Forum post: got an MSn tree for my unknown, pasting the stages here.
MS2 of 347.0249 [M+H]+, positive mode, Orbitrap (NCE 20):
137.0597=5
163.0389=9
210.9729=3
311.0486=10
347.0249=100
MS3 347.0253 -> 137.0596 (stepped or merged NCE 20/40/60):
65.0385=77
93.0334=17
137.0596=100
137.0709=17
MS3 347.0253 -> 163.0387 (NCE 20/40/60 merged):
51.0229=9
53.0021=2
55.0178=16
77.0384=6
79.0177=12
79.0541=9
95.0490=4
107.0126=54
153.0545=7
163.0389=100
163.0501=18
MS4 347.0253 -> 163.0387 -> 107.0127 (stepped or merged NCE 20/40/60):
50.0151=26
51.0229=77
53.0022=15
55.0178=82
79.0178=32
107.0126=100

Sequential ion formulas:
C16H12ClN2O3S+ -(C8H3ClN2OS)-> C8H9O2+
C16H12ClN2O3S+ -(C7H5ClN2S)-> C9H7O3+ -(C3H4O)-> C6H3O2+
Question: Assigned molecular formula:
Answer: C16H11ClN2O3S
Question: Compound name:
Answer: N-(4-chloro-1,3-benzothiazol-7-yl)-2,3-dihydro-1,4-benzodioxine-6-carboxamide
Question: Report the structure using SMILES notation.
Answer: c1nc2c(Cl)ccc(NC(=O)c3ccc4c(c3)OCCO4)c2s1
